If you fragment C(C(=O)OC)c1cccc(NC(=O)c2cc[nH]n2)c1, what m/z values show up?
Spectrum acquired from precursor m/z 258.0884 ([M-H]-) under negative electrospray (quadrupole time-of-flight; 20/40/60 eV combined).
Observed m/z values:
67.0300=7 C3H3N2-; 105.0584=11 C7H7N-; 158.0246=51 C9H4NO2-; 183.0559=3 C11H7N2O-; 188.0717=13; 190.0511=37 C10H8NO3-; 226.0621=23 C12H8N3O2-; 258.0885=100 C13H12N3O3-
Ion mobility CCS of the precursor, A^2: 164.8
